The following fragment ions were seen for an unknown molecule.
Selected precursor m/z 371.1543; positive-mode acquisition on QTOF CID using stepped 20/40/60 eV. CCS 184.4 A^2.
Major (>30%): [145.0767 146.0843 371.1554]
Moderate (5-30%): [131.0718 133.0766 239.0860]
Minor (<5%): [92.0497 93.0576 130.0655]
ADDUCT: [M+H]+
FORMULA: C19H22N4O2S
NAME: N,N-dimethyl-1-({6-methylimidazo[1,2-a]pyridin-3-yl}methyl)-2,3-dihydro-1H-indole-6-sulfonamide
SMILES: Cc1ccc2ncc(CN3CCc4ccc(S(=O)(=O)N(C)C)cc43)n2c1
